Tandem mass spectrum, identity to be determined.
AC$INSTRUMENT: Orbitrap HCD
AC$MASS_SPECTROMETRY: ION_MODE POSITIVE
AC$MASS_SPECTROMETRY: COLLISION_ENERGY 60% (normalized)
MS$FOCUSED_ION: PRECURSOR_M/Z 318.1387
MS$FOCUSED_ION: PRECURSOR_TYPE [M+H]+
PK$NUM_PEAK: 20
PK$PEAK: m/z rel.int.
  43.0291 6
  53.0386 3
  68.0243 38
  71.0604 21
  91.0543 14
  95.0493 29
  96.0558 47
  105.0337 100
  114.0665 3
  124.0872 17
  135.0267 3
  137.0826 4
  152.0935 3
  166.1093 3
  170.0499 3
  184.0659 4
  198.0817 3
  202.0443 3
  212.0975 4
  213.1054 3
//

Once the [M+H]+ adduct is accounted for, M = 318.1387 - 1.0073 = 317.1314 Da.
Taking C15H19N5OS from the 20 candidates at 5 ppm (+1.2 ppm error, RDBE 9).
Explained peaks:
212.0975 C8H14N5S+, loss of C7H6O
184.0659 C6H10N5S+, loss of C9H10O
137.0826 C6H9N4+, loss of C9H11NOS
105.0337 C7H5O+, loss of C8H15N5S; benzoyl
91.0543 C7H7+, loss of C8H13N5OS
Interpreted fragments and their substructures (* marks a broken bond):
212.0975 *CSc1nc(NCC)nc(NCC)n1
105.0337 *C(=O)c1ccccc1
Spectrum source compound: c1(NCC)nc(NCC)nc(SCC(=O)c2ccccc2)n1, C15H19N5OS.
